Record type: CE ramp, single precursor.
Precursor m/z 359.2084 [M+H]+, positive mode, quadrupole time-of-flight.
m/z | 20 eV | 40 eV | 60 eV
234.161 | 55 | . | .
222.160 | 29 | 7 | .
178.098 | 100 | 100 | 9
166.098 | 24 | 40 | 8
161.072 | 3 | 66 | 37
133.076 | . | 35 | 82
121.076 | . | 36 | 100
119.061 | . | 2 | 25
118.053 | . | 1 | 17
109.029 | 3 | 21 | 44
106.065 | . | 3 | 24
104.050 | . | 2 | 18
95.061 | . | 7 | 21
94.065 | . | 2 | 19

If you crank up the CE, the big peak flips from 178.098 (C9H12N3O+) to 121.076 (C7H9N2+).
Q: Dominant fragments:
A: 234.161 C13H20N3O+, 222.160 C12H20N3O+, 178.098 C9H12N3O+, 166.098 C8H12N3O+, 161.072 C9H9N2O+, 133.076 C8H9N2+, 121.076 C7H9N2+, 119.061 C7H7N2+
Q: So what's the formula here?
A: C19H26N4O3
Q: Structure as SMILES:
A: Cc1cc(C(=O)NCC2CC(=O)N(C(C)(C)C)C2c2cnn(C)c2)co1
